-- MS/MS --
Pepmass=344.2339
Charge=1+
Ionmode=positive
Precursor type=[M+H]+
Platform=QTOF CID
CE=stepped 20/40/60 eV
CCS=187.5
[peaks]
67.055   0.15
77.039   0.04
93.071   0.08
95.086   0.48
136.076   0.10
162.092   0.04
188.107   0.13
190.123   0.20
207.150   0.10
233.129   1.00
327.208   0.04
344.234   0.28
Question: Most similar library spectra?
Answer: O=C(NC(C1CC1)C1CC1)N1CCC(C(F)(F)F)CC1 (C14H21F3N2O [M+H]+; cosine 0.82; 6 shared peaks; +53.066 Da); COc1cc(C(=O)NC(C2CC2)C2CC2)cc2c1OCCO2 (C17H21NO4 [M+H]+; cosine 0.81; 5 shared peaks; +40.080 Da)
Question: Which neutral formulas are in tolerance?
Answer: C17H30FN3O3 (-1.4 ppm), C20H29N3O2 (+1.9 ppm), C15H30ClN7 (+4.4 ppm); 21 CHNOPSFCl formulas within 10 ppm
Question: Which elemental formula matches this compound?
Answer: C20H29N3O2
Question: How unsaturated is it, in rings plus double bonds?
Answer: 8
Question: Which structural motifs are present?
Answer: methoxy, aniline nitrogen, urea, benzene ring, pyrrolidine
Question: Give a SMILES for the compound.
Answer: COc1cccc(N2CCC(CNC(=O)NC(C3CC3)C3CC3)C2)c1
